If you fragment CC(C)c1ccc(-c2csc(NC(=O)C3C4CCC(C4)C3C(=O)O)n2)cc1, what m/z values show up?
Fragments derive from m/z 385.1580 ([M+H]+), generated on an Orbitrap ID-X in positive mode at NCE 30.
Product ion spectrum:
strong (>30%): 219.0950 [C12H15N2S+]
medium (5-30%): 167.0702 [C9H11O3+] 367.1470 [C21H23N2O2S+] 385.1582 [C21H25N2O3S+]
weak (<5%): 177.0479 [C9H9N2S+]
